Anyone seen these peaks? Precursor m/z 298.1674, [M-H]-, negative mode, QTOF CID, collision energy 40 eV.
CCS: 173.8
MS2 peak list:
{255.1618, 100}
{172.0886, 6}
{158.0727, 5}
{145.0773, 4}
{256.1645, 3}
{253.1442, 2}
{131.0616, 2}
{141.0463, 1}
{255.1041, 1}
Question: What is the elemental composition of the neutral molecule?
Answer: C16H21N5O
Question: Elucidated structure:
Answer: O=C(N)NCC1CCCCN1c1ncnc2c(C)cccc12
Question: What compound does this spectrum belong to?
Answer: {[1-(8-methylquinazolin-4-yl)piperidin-2-yl]methyl}urea
